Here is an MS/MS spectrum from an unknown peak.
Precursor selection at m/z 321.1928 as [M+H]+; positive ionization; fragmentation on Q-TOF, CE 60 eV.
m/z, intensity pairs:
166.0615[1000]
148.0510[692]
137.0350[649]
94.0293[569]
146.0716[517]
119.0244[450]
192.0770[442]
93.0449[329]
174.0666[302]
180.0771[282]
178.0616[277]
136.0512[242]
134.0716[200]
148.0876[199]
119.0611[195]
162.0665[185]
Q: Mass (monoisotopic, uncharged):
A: 320.1848
Q: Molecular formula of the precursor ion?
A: C16H25N4O3+
Q: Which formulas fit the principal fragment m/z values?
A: 166.0615 C7H8N3O2+, 148.0510 C7H6N3O+, 137.0350 C6H5N2O2+
Q: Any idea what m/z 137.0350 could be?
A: C6H5N2O2+
Q: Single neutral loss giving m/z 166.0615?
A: C9H17NO
Q: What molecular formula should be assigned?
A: C16H24N4O3
Q: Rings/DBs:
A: 7
Q: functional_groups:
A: ester; secondary amine; aniline nitrogen; pyrimidine
Q: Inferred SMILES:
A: CCOC(=O)c1cnc(N2CC(NC3CCOCC3)C2)nc1C
